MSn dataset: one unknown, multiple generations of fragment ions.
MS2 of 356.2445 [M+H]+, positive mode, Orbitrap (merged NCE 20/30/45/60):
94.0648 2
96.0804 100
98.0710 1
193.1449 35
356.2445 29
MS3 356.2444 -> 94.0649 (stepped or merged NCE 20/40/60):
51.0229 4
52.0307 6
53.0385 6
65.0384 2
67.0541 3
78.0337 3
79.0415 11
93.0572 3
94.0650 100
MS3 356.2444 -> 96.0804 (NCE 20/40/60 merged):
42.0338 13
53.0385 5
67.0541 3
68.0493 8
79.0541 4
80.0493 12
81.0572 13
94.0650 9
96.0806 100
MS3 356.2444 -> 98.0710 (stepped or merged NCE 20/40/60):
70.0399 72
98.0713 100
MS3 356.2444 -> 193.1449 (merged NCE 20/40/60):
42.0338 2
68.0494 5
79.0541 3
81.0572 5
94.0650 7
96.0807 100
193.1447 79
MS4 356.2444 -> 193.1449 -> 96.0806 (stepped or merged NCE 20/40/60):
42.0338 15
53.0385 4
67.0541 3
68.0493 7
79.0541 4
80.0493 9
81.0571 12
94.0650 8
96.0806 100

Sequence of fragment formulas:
C20H30N5O+ -(C14H22N4O)-> C6H8N+
C20H30N5O+ -(C14H20N4O)-> C6H10N+
C20H30N5O+ -(C16H22N2O)-> C4H8N3+
C20H30N5O+ -(C10H13NO)-> C10H17N4+ -(C4H7N3)-> C6H10N+
formula: C20H29N5O
smiles: CCn1cnnc1C1CCN(CC(=O)N(c2ccccc2)C(C)C)CC1
